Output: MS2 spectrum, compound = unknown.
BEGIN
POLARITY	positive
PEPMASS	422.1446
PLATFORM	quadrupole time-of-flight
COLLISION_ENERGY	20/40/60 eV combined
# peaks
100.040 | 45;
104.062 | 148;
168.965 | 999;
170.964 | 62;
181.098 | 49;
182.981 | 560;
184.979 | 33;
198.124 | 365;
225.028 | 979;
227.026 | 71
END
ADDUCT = [M+H]+
FRAGMENTS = 225.028 C11H14Br+; 198.124 C9H16N3O2+; 182.981 C8H8Br+; 181.098 C9H13N2O2+
FORMULA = C20H28BrN3O2
GROUPS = amide; benzene ring; aryl bromide
NAME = N-[2-(4-bromophenyl)-3-methylbutan-2-yl]-3-(3-tert-butyl-1,2,4-oxadiazol-5-yl)propanamide
SMILES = CC(C)C(C)(NC(=O)CCc1nc(C(C)(C)C)no1)c1ccc(Br)cc1
